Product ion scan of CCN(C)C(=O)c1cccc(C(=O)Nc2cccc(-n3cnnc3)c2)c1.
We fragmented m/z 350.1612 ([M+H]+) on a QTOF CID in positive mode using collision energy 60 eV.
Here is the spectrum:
243.0675:100 237.0783:79 133.0288:68 210.0675:53 104.0260:47 261.0785:44 191.0641:38 190.0659:36 216.0635:32 76.0311:30 105.0333:27 166.0664:25
